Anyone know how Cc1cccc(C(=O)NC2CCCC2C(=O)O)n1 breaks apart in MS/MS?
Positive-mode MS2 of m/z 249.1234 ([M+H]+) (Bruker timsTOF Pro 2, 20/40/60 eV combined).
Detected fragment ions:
strong (>30%): 95.0497
medium (5-30%): 92.0499 119.0610 137.0716 231.1137 249.1231
weak (<5%): 120.0455
CCS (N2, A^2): 155.9
